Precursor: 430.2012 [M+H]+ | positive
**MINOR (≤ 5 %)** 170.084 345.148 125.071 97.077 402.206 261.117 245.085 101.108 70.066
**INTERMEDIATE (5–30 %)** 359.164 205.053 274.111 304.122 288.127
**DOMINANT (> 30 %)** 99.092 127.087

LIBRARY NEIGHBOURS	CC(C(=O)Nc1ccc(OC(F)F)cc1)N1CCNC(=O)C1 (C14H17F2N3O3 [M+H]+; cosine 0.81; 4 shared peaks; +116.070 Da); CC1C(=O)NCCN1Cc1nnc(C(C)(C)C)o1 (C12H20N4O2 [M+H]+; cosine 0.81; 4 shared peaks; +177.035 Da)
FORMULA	C22H28ClN5O2
FRAGMENTS	359.164 C19H24ClN4O+, 127.087 C6H11N2O+, 99.092 C5H11N2+
SMILES	CN1CCN(CC(=O)N2Cc3cnn(-c4ccccc4Cl)c3CC(C)(C)C2)CC1=O
INSTRUMENT	Bruker timsTOF Pro 2
COLLISION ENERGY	40 eV
CCS	204.2
